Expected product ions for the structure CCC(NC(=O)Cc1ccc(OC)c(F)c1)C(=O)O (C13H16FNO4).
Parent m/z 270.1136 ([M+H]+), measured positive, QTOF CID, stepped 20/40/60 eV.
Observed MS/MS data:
S (30-100%): [139.0558 [C8H8FO+]]
M (5-30%): [77.0389 [C6H5+] 96.0372 [C6H5F+] 104.0707 [C4H10NO2+] 105.0339 [C7H5O+]]
W (0-5%): [109.0456 [C7H6F+] 124.0327 [C7H5FO+] 224.1076 [C12H15FNO2+]]
